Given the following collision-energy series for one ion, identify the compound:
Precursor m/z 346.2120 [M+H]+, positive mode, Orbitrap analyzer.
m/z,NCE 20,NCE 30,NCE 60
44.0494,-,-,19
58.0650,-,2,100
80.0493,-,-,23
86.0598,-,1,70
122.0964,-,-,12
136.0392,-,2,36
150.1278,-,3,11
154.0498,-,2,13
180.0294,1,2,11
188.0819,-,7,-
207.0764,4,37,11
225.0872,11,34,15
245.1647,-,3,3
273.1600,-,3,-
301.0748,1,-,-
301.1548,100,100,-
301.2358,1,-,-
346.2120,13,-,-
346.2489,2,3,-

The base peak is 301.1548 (C17H21N2O3+) when the collision energy is low and 58.0650 (C3H8N+) when it is high.
{"fragments": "301.1548 C17H21N2O3+, 207.0764 C10H11N2O3+, 150.1278 C10H16N+, 136.0392 C7H6NO2+, 122.0964 C8H12N+, 86.0598 C4H8NO+, 80.0493 C5H6N+, 58.0650 C3H8N+", "formula": "C19H27N3O3", "smiles": "CN(C)C(=O)Cn1cccc(C(=O)N2CCCC(C3CCC3)C2)c1=O"}
